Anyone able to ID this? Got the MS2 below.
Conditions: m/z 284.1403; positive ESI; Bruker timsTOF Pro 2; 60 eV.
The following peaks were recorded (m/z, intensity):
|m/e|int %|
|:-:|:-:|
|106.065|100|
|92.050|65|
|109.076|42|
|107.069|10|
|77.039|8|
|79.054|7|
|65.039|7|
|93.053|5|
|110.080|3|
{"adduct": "[M+H]+", "formula": "C16H17N3O2", "smiles": "CC(=O)Nc1ccc(CC(=O)Nc2cc(C)ccn2)cc1"}
